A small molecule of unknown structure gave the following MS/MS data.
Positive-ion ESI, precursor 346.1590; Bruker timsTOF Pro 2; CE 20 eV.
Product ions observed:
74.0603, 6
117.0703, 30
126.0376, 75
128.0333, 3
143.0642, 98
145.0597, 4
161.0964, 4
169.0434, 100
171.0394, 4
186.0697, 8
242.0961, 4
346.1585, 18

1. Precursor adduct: [M+H]+
2. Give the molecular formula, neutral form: C18H23N3O2S
3. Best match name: 3-[(4,5-dimethyl-1,3-thiazol-2-yl)methyl]-1-(2-phenyloxan-4-yl)urea
4. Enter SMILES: Cc1nc(CNC(=O)NC2CCOC(c3ccccc3)C2)sc1C
